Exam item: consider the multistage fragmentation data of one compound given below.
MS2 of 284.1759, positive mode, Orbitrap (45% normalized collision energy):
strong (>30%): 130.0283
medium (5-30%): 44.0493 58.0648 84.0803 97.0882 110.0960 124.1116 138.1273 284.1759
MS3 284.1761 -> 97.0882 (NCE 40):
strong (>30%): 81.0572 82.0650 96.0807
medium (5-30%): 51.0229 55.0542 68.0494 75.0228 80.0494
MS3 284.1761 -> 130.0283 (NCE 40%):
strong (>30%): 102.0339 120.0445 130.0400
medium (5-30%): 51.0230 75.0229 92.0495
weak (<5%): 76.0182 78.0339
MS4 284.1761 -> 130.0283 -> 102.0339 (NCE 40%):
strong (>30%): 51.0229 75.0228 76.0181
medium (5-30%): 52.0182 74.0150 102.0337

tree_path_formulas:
C17H22N3O+ -(C11H11N2O)-> C6H11N+
C17H22N3O+ -(C9H18N2)-> C8H4NO+ -(CO)-> C7H4N+
Q: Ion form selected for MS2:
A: [M+H]+
Q: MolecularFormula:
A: C17H21N3O
Q: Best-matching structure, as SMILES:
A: c1ccc(C#N)cc1C(=O)N1CCC2C(CCCN2C)C1
